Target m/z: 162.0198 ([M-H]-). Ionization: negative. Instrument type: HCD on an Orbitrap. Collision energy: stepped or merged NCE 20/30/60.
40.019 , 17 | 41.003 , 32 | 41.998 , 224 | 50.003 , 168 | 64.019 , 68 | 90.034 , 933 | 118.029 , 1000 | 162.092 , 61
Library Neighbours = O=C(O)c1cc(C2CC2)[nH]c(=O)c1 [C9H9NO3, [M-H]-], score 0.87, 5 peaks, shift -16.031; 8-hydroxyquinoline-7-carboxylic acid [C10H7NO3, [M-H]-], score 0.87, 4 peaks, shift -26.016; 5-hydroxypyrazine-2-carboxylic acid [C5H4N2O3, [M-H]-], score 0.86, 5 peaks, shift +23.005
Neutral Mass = 163.0269
Formula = C8H5NO3
Fragments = 118.029 C7H4NO-; 90.034 C6H4N-
Smiles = O=C(O)c1onc2ccccc12
